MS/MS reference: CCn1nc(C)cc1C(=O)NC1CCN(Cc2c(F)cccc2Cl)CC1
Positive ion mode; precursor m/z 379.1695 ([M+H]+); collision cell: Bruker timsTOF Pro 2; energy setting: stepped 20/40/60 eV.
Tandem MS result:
109.0400 111 C5H5N2O+
137.0712 125 C7H9N2O+
143.0062 999 C7H5ClF+
226.0797 339 C12H14ClFN+
379.1701 670 C19H25ClFN4O+
